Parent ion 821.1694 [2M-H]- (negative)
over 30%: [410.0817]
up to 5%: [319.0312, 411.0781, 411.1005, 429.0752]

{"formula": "C20H17N3O5S", "precursor_ion": "C40H33N6O10S2-", "fragments": "410.0817 C20H16N3O5S-", "instrument": "Bruker timsTOF Pro 2", "collision_energy": "40 eV", "ccs": "259.0"}
